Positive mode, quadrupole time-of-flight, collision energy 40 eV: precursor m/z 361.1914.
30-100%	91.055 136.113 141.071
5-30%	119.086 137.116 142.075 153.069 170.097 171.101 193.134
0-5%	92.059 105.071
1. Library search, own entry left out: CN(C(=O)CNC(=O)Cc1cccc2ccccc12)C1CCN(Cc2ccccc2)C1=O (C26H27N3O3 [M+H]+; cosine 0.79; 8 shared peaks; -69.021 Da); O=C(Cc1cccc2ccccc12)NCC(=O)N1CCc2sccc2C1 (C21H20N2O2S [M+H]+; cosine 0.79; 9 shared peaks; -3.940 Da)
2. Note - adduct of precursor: [M+H]+
3. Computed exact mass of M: 360.1838
4. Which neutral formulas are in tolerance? C16H24N8S (-0.9 ppm), C23H24N2O2 (+1.0 ppm), C13H30F2N4OS2 (+3.4 ppm), C21H29O3P (-3.6 ppm); 58 CHNOPSFCl formulas within 10 ppm
5. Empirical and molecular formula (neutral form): C23H24N2O2
6. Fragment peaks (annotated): 193.134 C11H17N2O+, 170.097 C12H12N+, 153.069 C12H9+, 141.071 C11H9+, 136.113 C9H14N+, 119.086 C9H11+, 105.071 C8H9+, 91.055 C7H7+
7. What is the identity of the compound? 2-[2-(naphthalen-1-yl)acetamido]-N-(3-phenylpropyl)acetamide
8. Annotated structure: O=C(CNC(=O)Cc1cccc2ccccc12)NCCCc1ccccc1
